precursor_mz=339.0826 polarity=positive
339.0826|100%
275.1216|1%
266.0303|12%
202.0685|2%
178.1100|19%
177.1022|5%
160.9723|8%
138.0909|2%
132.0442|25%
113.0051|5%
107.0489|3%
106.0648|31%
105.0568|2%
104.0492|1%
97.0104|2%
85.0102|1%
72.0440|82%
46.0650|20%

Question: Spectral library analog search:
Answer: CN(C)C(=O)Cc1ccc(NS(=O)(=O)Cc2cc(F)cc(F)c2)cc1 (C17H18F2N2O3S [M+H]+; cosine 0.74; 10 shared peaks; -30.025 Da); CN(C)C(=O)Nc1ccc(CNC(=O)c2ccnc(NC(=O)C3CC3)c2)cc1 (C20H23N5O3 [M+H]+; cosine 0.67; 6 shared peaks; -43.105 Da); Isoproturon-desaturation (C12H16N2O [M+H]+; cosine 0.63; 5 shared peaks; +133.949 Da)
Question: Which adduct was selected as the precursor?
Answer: [M+H]+
Question: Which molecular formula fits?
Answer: C15H18N2O3S2
Question: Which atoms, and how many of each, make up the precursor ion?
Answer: C15H19N2O3S2+
Question: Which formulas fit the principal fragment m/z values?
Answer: 266.0303 C12H12NO2S2+; 178.1100 C10H14N2O+; 177.1022 C10H13N2O+; 160.9723 C5H5O2S2+; 132.0442 C8H6NO+; 106.0648 C7H8N+; 72.0440 C3H6NO+; 46.0650 C2H8N+
Question: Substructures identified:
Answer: amide, aniline nitrogen, sulfonamide, benzene ring, thiophene
Question: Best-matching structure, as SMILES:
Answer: Cc1ccc(S(=O)(=O)Nc2ccc(CC(=O)N(C)C)cc2)s1
Question: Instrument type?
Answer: Orbitrap ID-X
Question: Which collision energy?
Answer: merged NCE 20/30/45/60
